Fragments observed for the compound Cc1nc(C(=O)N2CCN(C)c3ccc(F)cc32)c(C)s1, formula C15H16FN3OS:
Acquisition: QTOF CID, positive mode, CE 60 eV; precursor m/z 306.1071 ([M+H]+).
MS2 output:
Dominant [>30%]: 70.995 98.990 140.017 [C6H6NOS+] | Intermediate [5-30%]: 83.967 100.986 110.040 [C6H5FN+] 112.022 [C5H6NS+] 124.056 [C7H7FN+] 149.051 [C8H6FN2+] 150.059 [C8H7FN2+] 151.067 [C8H8FN2+] 165.083 [C9H10FN2+] 166.090 [C9H11FN2+] | Minor [<5%]: 83.029 137.052 [C7H6FN2+] 142.012 145.077 164.074 [C9H9FN2+]
